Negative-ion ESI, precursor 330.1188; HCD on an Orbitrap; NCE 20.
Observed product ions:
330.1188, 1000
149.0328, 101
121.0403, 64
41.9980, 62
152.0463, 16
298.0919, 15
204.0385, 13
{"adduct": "[M-H]-", "formula": "C13H16F3N5O2", "smiles": "COC(C(=O)NCc1cc(C(F)(F)F)nn1C)c1cnn(C)c1"}
